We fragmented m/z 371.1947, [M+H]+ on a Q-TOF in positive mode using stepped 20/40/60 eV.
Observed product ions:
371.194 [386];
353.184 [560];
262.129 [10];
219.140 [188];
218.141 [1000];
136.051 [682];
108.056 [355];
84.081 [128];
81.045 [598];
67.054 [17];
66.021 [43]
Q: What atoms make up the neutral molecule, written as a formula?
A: C17H22N8O2
Q: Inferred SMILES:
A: CNc1cnc(C(=O)NC2CCCC2NC(=O)c2cnc(NC)cn2)cn1
